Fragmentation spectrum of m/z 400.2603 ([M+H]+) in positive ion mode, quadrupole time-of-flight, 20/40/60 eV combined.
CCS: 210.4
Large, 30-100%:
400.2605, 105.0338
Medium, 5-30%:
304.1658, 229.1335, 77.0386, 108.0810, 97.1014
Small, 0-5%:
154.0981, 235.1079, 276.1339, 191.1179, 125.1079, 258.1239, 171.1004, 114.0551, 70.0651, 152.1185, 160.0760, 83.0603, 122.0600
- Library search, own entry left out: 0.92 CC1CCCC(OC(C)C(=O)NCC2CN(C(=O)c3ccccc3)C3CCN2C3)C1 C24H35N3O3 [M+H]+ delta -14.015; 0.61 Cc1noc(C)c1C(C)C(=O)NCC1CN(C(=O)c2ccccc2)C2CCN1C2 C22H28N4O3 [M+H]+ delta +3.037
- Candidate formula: C23H33N3O3
- Which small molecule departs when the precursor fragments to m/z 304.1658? C7H12
- Number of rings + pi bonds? 9
- Contained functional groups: amide; tertiary amine; benzene ring; piperazine; pyrrolidine
- Identify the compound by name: N-({4-benzoyl-1,4-diazabicyclo[3.2.1]octan-2-yl}methyl)-2-[(2-methylcyclohexyl)oxy]acetamide
- What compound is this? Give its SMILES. CC1CCCCC1OCC(=O)NCC1CN(C(=O)c2ccccc2)C2CCN1C2
